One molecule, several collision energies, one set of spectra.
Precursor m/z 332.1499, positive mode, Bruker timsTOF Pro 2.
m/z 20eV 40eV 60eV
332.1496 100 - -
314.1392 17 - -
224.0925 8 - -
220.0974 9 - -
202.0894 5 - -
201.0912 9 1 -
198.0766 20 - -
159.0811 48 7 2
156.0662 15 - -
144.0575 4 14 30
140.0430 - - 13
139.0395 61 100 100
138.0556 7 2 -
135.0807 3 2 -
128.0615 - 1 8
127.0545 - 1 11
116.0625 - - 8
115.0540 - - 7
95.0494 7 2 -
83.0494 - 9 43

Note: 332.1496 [C18H22NO5+] is the top peak at low CE, replaced by 139.0395 [C7H7O3+] once the energy is high.
{"adduct": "[M+H]+", "formula": "C18H21NO5", "name": "1-[5-(hydroxymethyl)-3-methylfuran-2-carbonyl]-5-(3-methoxyphenyl)pyrrolidin-3-ol", "smiles": "COc1cccc(C2CC(O)CN2C(=O)c2oc(CO)cc2C)c1"}
